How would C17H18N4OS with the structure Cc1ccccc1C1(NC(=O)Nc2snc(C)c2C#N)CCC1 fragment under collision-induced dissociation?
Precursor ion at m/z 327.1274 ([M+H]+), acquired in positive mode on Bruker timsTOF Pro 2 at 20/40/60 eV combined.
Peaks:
        mz  Rel. Int.        ion
    91.055          4      C7H7+
    99.002          9
   105.071          4      C8H9+
   113.018          4   C4H5N2S+
   115.055          9      C9H7+
   117.071         17      C9H9+
   130.078          2    C10H10+
   140.029        100   C5H6N3S+
   145.102         13    C11H13+
   183.034         25  C6H7N4OS+
   327.129          6 C17H19N4OS+
